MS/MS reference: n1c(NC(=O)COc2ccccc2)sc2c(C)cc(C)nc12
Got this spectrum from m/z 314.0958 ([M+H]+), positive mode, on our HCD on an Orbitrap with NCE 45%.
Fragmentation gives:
#1 106.065 3 [C7H8N+]
#2 107.049 4 [C7H7O+]
#3 164.040 4 [C8H8N2S+]
#4 168.059 4
#5 178.056 5
#6 179.051 100 [C8H9N3S+]
#7 180.059 34 [C8H10N3S+]
#8 192.059 44 [C9H10N3S+]
#9 193.066 7 [C9H11N3S+]
#10 220.054 5 [C10H10N3OS+]
#11 221.062 8 [C10H11N3OS+]
